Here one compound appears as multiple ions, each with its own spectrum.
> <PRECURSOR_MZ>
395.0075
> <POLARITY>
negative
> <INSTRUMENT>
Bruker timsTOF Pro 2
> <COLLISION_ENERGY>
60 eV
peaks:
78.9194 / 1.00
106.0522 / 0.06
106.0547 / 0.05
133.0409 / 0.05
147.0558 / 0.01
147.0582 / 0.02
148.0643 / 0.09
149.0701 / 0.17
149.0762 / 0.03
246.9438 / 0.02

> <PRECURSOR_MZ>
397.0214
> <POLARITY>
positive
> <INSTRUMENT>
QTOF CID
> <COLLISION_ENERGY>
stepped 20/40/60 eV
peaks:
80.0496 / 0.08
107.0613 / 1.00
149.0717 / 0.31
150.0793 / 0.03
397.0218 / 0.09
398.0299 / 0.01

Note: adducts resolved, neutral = 396.0148 from 395.0075 as [M-H]-; 396.0141 from 397.0214 as [M+H]+.
1. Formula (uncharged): C16H17BrN2O3S
2. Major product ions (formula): from the [M-H]- precursor, 148.0643 C8H8N2O-; 133.0409 C7H5N2O-; 106.0547 C6H6N2-; 78.9194 Br-
3. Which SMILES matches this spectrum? c1(C)cc(C)c(Br)cc1S(=O)(=O)Nc1ccc(NC(C)=O)cc1
